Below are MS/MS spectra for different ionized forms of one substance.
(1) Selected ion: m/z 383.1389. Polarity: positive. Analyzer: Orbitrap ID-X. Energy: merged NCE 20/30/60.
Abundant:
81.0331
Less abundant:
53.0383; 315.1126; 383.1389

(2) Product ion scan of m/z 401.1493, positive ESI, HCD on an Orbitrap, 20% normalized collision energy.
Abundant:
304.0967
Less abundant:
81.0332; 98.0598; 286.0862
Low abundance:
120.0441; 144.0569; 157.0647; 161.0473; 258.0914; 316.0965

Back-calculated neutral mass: 400.1422 from 383.1389 as [M+H-H2O]+; 400.1420 from 401.1493 as [M+H]+.
FORMULA	C24H20N2O4
FRAGMENTS	from the [M+H]+ precursor, 304.0967 C19H14NO3+, 286.0862 C19H12NO2+, 98.0598 C5H8NO+, 81.0332 C5H5O+
SMILES	O=C(COc1ccc2ccccc2c1)Nc1ccccc1C(=O)NCc1ccco1
NAME	N-(2-furylmethyl)-2-{[(2-naphthyloxy)acetyl]amino}benzamide
